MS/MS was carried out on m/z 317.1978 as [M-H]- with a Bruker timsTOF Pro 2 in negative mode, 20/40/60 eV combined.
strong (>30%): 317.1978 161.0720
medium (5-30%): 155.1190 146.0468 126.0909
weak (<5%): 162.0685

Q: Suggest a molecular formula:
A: C17H26N4O2
Q: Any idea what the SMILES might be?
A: Cc1cc(C)c(NC(=O)N2CCNC(=O)C2CC(C)C)c(C)n1
